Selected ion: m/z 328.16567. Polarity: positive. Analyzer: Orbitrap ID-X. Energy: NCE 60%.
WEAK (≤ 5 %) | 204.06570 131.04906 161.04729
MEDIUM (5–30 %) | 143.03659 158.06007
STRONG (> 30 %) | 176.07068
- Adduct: [M+H]+
- Which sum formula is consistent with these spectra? C18H21N3O3
- SMILES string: c1(OC)nc(C(=O)NC2(C(=O)NC)CCCC2)cc2ccccc12
